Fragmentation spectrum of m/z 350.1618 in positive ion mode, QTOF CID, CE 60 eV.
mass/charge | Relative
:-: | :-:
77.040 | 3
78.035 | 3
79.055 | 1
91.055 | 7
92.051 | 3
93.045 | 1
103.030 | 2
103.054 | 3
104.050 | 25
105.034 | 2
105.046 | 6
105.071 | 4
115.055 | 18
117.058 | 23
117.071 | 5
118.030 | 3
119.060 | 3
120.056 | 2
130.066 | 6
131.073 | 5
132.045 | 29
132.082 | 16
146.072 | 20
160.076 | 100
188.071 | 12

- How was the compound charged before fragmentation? [M+H]+
- Which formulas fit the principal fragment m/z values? 188.071 C11H10NO2+; 160.076 C10H10NO+; 146.072 C8H8N3+; 132.082 C9H10N+; 132.045 C8H6NO+; 117.058 C8H7N+; 115.055 C9H7+; 104.050 C7H6N+
- Which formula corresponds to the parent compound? C19H19N5O2
- Number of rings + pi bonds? 13
- What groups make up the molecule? amide; lactam; benzene ring; pyridine; imidazole
- Best-matching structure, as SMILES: Cn1c(CNC(=O)c2cccc(N3CCCC3=O)c2)nc2cccnc21
